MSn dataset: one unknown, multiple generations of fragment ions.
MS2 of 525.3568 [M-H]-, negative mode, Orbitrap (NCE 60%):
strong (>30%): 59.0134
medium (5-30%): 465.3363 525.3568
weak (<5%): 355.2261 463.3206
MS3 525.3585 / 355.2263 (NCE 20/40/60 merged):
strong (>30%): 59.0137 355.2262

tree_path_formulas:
C33H49O5-, minus C10H18O2 gives C23H31O3-
{"formula": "C33H50O5", "np_class": "Terpenoids; Triterpenoids", "smiles": "C=C(CCC(C(=O)O)C1C(O)CC2(C)C3=CCC4C(C)(CCC(OC(C)=O)C4(C)C)C3=CCC12C)C(C)C", "name": "dehydropachymic acid", "main_family": "Polyporaceae"}
